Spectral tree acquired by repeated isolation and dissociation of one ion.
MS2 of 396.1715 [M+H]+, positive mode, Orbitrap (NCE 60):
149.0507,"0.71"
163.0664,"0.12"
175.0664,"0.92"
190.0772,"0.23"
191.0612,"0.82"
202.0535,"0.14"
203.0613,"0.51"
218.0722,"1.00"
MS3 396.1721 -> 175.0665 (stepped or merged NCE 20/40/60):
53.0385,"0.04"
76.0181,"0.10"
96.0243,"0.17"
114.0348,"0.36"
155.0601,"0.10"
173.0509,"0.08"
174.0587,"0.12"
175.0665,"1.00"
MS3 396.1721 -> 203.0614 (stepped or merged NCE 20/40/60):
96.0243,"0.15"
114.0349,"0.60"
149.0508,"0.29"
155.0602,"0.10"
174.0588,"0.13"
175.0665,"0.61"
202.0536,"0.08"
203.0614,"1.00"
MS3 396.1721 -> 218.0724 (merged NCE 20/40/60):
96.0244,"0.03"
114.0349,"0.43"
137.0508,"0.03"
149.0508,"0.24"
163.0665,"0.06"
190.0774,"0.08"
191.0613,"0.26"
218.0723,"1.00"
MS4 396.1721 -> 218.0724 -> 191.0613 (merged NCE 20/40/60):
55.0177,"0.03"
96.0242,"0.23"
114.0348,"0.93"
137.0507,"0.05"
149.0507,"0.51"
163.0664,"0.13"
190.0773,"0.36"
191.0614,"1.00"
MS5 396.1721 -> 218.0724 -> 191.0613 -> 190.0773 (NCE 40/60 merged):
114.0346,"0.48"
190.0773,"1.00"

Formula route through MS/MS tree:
C22H23FN3O3+ -(C12H15NO3)-> C10H8FN2+
C22H23FN3O3+ -(C11H15NO2)-> C11H8FN2O+
C22H23FN3O3+ -(C11H14O2)-> C11H9FN3O+ -(CHN)-> C10H8FN2O+
1. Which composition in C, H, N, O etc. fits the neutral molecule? C22H22FN3O3
2. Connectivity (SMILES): CC(C)c1ccc(OCC(=O)N2CCc3nc4ccc(F)cn4c(=O)c3C2)cc1
